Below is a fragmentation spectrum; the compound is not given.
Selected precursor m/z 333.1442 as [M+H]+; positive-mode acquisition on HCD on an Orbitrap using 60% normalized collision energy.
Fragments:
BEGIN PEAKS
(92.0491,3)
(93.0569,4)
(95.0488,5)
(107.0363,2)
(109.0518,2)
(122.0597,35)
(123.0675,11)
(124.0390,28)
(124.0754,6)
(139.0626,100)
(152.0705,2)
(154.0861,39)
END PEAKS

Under [M+H]+, neutral M equals 333.1442 - 1.0073 = 332.1369 Da.
Only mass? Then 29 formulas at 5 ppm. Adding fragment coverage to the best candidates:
C17H20N2O5 -0.9 ppm, 100%
C12H21ClN6O3 +1.7 ppm, 100%
C11H21N6O4P +2.2 ppm, 100%
C10H20N8O3S -3.0 ppm, 100%
C10H17FN8O4 +3.7 ppm, 100%
Candidate C17H20N2O5 preferred (-0.9 ppm, RDBE 9); candidates such as C12H21ClN6O3 achieve the same coverage only with more heteroatom kinds.
My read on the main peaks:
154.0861 C8H12NO2+, loss of C9H9NO3
139.0626 C7H9NO2+, loss of C10H12NO3
124.0754 C7H10NO+, loss of C10H11NO4
123.0675 C7H9NO+, loss of C10H12NO4
122.0597 C7H8NO+, loss of C10H13NO4
95.0488 C6H7O+, loss of C11H14N2O4
93.0569 C6H7N+, loss of C11H14NO5
What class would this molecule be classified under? Benzene and substituted derivatives
These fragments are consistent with 1,3-bis(2,4-dimethoxyphenyl)urea, C17H20N2O5 (COc1ccc(NC(=O)Nc2ccc(OC)cc2OC)c(OC)c1).
